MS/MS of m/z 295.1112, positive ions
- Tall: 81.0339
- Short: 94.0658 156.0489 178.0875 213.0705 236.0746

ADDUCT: [M+H]+
NEUTRAL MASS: 294.1038
CANDIDATE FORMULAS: C14H18N2O3S (+0.4 ppm), C9H13F3N6O2 (-4.4 ppm), C14H15FN2O4 (+8.0 ppm); 39 CHNOPSFCl formulas within 10 ppm
FORMULA: C14H18N2O3S
FRAGMENTS: 81.0339 C5H5O+
RDBE: 7
SMILES: CN(Cc1ccco1)C(=O)C1CSC2(C)CCC(=O)N12
INSTRUMENT: Bruker timsTOF Pro 2
COLLISION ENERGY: 20/40/60 eV combined
CCS: 161.2
